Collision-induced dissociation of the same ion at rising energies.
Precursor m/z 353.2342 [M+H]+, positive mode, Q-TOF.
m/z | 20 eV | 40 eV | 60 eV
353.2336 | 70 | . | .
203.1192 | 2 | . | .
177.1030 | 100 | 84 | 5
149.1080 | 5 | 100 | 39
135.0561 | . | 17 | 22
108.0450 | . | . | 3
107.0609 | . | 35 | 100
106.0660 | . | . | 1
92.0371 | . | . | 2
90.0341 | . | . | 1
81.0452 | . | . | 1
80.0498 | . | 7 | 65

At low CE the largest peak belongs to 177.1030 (C10H13N2O+); by high CE, 107.0609 (C6H7N2+) is largest.
Question: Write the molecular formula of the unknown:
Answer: C21H28N4O
Question: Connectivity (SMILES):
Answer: CCCn1ncc(C(=O)NCC2CCN(c3ccccc3)C2)c1C1CC1
